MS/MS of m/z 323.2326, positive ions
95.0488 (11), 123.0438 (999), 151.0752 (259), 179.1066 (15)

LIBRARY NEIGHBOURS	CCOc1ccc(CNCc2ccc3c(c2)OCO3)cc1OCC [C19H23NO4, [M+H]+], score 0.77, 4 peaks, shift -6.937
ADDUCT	[M+H]+
CANDIDATE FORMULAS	C18H30N2O3 (-1.0 ppm), C11H27FN8O2 (+3.8 ppm), C18H33ClF2 (+4.5 ppm), C15H31FN2O4 (-4.5 ppm); 8 CHNOPSFCl formulas within 5 ppm
FORMULA	C18H30N2O3
FRAGMENTS	151.0752 C9H11O2+
RDBE	5
SMILES	C(CNCc1ccc(OCC)c(OCC)c1)CN1CCOCC1
INSTRUMENT	Orbitrap ID-X
COLLISION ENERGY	60% (normalized)
